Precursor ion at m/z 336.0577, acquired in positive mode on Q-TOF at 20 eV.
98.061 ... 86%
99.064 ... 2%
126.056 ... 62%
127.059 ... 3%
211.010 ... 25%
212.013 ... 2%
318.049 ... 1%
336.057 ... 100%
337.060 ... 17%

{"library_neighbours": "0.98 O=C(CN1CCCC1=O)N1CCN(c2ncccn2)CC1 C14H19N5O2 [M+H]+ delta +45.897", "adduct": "[M+H]+", "neutral_mass": "335.0495", "candidate_formulas": "C11H7F2N9S (-2.7 ppm), C15H14ClN3O2S (+2.7 ppm), C17H15Cl2NO2 (+7.3 ppm); 97 CHNOPSFCl formulas within 10 ppm", "formula": "C15H14ClN3O2S", "fragments": "211.010 C9H8ClN2S+; 126.056 C6H8NO2+; 98.061 C5H8NO+", "groups": "amide, lactam, pyridine, thiophene, aryl chloride", "name": "N-[2-(5-chlorothiophen-2-yl)pyridin-3-yl]-2-(2-oxopyrrolidin-1-yl)acetamide", "smiles": "O=C(CN1CCCC1=O)Nc1cccnc1-c1ccc(Cl)s1"}
